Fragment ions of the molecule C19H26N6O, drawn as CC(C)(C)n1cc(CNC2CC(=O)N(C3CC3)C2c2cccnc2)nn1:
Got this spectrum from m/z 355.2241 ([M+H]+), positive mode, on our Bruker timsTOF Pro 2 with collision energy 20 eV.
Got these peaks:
above 30% of base peak:
201.103	299.162	355.225
5-30%:
110.097	155.130	173.108	218.130	271.156
